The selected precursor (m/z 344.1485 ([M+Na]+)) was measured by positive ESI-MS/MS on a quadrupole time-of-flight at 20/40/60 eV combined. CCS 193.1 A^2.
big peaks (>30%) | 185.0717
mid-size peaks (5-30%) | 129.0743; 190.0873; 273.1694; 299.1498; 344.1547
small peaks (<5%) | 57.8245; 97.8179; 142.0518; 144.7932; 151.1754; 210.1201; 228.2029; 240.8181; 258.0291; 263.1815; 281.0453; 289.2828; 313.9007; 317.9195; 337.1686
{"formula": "C18H19N5O", "rdbe": "12", "groups": "amide; benzene ring; pyrazole", "smiles": "Cc1nn(-c2ccccc2)cc1C(=O)N(C)CCc1cnccn1"}
